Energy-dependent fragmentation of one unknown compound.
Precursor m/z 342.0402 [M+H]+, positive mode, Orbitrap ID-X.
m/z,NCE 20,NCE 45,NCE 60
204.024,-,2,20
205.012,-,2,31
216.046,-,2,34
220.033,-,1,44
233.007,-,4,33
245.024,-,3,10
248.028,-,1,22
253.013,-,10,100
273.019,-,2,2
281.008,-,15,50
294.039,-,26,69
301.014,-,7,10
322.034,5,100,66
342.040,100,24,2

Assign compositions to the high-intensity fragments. 322.034 C15H10F2NO3S+; 294.039 C14H10F2NO2S+. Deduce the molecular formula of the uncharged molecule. C15H10F3NO3S. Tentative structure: Cc1nc(-c2c(C(F)(F)F)oc3cc(O)cc(C)c3c2=O)cs1.
